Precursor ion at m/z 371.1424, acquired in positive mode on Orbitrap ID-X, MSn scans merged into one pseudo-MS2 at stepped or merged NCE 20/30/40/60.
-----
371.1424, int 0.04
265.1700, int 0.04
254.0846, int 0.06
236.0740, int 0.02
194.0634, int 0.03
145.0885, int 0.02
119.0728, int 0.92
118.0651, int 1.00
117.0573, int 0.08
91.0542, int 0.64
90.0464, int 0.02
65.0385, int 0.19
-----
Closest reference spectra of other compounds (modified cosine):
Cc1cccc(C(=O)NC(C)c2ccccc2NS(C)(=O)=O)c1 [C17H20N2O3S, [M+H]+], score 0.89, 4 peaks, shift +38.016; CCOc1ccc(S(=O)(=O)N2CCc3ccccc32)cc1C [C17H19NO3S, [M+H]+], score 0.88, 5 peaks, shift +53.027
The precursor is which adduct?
[M+H]+
Which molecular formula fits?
C20H22N2O3S
Give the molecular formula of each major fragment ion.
119.0728 C8H9N+, 118.0651 C8H8N+, 91.0542 C7H7+
Indicative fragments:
91.0542 = benzyl/tropylium
Rings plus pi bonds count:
11
Output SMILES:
CC(=O)N1CCc2ccc(S(=O)(=O)N3CCc4ccccc43)cc2CC1
Any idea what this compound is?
1-[7-(2,3-dihydro-1H-indole-1-sulfonyl)-2,3,4,5-tetrahydro-1H-3-benzazepin-3-yl]ethan-1-one
